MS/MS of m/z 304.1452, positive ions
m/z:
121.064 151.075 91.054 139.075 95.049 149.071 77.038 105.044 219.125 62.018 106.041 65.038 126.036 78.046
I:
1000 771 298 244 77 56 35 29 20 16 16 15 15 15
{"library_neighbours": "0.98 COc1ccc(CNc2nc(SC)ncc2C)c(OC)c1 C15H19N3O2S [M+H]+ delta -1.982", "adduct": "[M+H]+", "formula": "C16H18FN3O2", "fragments": "151.075 C9H11O2+, 121.064 C8H9O+, 91.054 C7H7+", "diagnostic_ions": "121.064 = methoxybenzyl; 91.054 = benzyl/tropylium; 77.038 = phenyl", "groups": "methoxy, benzene ring, pyrimidine, aryl fluoride", "smiles": "COc1ccc(CNc2ncnc(C3CC3)c2F)c(OC)c1", "name": "6-Cyclopropyl-N-[(2,4-dimethoxyphenyl)methyl]-5-fluoropyrimidin-4-amine", "instrument": "Orbitrap ID-X", "collision_energy": "NCE 60%"}
